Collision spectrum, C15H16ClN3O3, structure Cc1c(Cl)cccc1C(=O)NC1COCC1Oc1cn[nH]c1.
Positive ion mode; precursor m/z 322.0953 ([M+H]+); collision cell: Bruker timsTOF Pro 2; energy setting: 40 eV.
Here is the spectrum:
strong (>30%): 125.016 [C7H6Cl+] 153.011 [C8H6ClO+]
medium (5-30%): 222.069 [C12H13ClNO+]
weak (<5%): 89.039 [C7H5+]
CCS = 170.1
